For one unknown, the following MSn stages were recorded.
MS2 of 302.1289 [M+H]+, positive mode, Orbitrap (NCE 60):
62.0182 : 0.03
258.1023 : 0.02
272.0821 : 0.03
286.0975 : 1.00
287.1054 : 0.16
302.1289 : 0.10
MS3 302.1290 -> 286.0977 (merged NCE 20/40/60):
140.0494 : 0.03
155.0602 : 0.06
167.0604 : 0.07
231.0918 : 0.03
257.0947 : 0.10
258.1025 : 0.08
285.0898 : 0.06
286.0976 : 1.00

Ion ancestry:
C19H16N3O+ -(CH4)-> C18H12N3O+
FORMULA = C19H15N3O
CLASS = Organoheterocyclic compounds / Diazanaphthalenes
NP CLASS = Alkaloids; Tryptophan alkaloids
SMILES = CN1C2=C3N=c4ccccc4=C3CCN2C(=O)c2ccccc21
NAME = Dehydroevodiamine
REPORTED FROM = Tetradium ruticarpum
